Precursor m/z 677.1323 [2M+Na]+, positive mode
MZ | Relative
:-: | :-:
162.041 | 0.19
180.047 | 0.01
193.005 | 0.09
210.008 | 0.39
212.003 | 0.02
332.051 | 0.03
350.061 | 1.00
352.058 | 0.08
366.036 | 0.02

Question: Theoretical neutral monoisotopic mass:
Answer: 327.0711
Question: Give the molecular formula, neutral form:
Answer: C13H17N3O3S2
Question: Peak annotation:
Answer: 350.061 C13H17N3NaO3S2+, 162.041 C6H12NS2+
Question: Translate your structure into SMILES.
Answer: C(=O)(CS(=O)Cc1csc(CCC)n1)Nc1cc(C)on1
Question: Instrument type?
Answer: Bruker timsTOF Pro 2
Question: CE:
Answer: stepped 20/40/60 eV
Question: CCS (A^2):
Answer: 249.3
